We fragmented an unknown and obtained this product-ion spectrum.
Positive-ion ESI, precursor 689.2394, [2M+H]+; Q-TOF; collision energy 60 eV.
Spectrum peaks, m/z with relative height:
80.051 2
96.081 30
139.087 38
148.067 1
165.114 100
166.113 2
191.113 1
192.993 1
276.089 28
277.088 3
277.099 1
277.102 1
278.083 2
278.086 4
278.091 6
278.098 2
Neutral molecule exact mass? 344.1152. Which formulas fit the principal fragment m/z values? 276.089 C14H15ClN3O+, 165.114 C8H13N4+, 96.081 C6H10N+. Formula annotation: C16H17ClN6O. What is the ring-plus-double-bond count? 11. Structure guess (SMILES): Clc1ccccc1-c1nnc(CN2CCCC2Cn2cncn2)o1. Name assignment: 2-(2-chlorophenyl)-5-({2-[(1H-1,2,4-triazol-1-yl)methyl]pyrrolidin-1-yl}methyl)-1,3,4-oxadiazole.
